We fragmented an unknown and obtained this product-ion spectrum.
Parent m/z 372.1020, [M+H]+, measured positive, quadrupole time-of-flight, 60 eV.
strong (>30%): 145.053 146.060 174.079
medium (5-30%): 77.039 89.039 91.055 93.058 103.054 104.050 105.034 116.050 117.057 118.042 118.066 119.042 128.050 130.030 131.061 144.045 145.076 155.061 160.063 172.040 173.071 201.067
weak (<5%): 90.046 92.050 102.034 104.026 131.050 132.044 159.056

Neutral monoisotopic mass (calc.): 371.0940
Give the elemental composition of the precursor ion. C18H18N3O4S+
Annotate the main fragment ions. 174.079 C10H10N2O+, 173.071 C10H9N2O+, 117.057 C8H7N+
What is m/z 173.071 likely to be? C10H9N2O+
Neutral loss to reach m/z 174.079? C8H8NO3S
Neutral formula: C18H17N3O4S
Calculate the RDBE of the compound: 12
Predicted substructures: amide; benzene ring
Candidate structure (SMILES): Cn1nc(CC(=O)Nc2ccc(S(C)(=O)=O)cc2)c2ccccc2c1=O
